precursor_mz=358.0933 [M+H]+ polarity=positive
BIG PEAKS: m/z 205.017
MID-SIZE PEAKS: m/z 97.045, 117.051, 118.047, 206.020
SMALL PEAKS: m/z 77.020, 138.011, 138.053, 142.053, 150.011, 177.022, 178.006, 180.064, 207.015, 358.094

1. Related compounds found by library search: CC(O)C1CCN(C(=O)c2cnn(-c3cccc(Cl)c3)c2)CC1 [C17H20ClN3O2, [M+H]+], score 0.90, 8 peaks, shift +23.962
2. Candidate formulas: C16H15ClF3N3O (+1.3 ppm), C14H20ClF3NO2P (-3.4 ppm), C12H22ClFN3O2PS (+4.9 ppm), C13H21F2NO4S2 (-5.6 ppm), C11H18ClF2N5O2S (+6.3 ppm); 102 CHNOPSFCl formulas within 10 ppm
3. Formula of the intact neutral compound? C16H15ClF3N3O
4. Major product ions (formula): 205.017 C10H6ClN2O+; 117.051 C6H7F2+; 97.045 C6H6F+
5. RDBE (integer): 9
6. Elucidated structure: FC(F)(F)C1CCN(C(=O)c2cnn(-c3cccc(Cl)c3)c2)CC1
7. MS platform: Bruker timsTOF Pro 2
8. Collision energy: 40 eV
9. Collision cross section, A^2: 184.2
